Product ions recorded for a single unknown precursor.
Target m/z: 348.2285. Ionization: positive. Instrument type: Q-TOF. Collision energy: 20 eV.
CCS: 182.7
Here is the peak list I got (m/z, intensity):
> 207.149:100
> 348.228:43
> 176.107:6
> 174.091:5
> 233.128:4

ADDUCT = [M+H]+
FORMULA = C19H29N3O3
SMILES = CCN1CC(CN(C)C(=O)NC(C)C2CCCO2)Oc2ccccc21
